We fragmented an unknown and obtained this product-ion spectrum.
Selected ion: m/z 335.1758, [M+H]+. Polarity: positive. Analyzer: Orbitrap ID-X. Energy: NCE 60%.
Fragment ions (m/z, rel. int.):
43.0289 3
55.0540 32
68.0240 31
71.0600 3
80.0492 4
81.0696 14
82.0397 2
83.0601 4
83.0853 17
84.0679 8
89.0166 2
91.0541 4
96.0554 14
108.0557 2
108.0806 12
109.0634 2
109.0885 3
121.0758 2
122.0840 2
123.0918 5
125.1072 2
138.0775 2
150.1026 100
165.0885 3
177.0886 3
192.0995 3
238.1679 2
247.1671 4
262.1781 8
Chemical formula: C14H22N8S
Does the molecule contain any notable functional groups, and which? thioether
Identify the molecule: 4-(AZEPAN-1-YL)-N,N-DIMETHYL-6-[3-(METHYLSULFANYL)-1H-1,2,4-TRIAZOL-1-YL]-1,3,5-TRIAZIN-2-AMINE
In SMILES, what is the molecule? CSc1ncn(-c2nc(N(C)C)nc(N3CCCCCC3)n2)n1
